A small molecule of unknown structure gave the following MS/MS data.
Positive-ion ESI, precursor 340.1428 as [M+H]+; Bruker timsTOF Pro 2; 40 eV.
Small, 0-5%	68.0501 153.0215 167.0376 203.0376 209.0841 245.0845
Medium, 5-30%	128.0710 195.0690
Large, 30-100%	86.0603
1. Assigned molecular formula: C16H22ClN3O3
2. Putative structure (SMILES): CCCNc1ccc(Cl)cc1NC(=O)C1CC(O)CN1C(C)=O
